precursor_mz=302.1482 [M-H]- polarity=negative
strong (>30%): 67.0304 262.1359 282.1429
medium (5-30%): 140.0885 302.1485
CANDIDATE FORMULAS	C14H20F3N3O (-1.2 ppm), C17H19F2N3 (+2.5 ppm), C9H18FN9O2 (-4.2 ppm), C11H22ClN7O (-6.5 ppm), C14H23F2N3S (-8.6 ppm); 20 CHNOPSFCl formulas within 10 ppm
FORMULA	C14H20F3N3O
FRAGMENTS	282.1429 C14H18F2N3O-, 262.1359 C14H17FN3O-, 67.0304 C3H3N2-
RDBE	5
SMILES	O=C(CCn1cccn1)NC1CCCCC1CC(F)(F)F
NAME	3-(1H-pyrazol-1-yl)-N-[(1S,2S)-2-(2,2,2-trifluoroethyl)cyclohexyl]propanamide
INSTRUMENT	Bruker timsTOF Pro 2
COLLISION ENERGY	20 eV
